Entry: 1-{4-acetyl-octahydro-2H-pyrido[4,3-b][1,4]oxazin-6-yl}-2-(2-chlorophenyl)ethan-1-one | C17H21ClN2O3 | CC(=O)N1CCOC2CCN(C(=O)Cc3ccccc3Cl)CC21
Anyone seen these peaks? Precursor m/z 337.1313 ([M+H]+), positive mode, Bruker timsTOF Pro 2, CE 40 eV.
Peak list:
[125.016, 100], [185.129, 62], [143.118, 41], [82.066, 26], [86.061, 18], [126.092, 14], [84.081, 13], [114.092, 12]
Ion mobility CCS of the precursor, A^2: 174.5
